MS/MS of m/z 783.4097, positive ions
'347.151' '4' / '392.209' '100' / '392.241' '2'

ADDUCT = [2M+H]+
FORMULA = C22H25N5O2
FRAGMENTS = 392.209 C22H26N5O2+, 347.151 C20H19N4O2+
SMILES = CN(C)CCN1CC(C(=O)Nc2cccc(-c3nc4ccccc4[nH]3)c2)CC1=O
INSTRUMENT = Bruker timsTOF Pro 2
COLLISION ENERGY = 40 eV
CCS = 277.7
